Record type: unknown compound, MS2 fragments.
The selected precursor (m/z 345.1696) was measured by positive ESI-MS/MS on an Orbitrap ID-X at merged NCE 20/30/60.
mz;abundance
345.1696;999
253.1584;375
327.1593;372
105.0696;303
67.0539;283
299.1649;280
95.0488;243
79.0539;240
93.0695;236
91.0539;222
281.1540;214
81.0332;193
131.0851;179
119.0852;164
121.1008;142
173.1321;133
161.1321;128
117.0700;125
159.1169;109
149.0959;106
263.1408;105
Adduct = [M+H-H2O]+
Formula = C20H26O6
Groups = lactone; alcohol; furan
Smiles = C12CCCC3C4(CC(c5ccoc5)OC4=O)C(C)CC(O)C13COC2O
Name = Teukotschyn
Main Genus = Teucrium
